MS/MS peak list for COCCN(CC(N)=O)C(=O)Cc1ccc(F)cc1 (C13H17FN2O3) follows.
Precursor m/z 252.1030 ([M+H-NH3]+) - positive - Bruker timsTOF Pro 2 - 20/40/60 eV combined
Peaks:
88.076 999 C4H10NO+
109.045 821 C7H6F+
83.030 75
192.083 22 C11H11FNO+
89.040 22
Collision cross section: 153.4
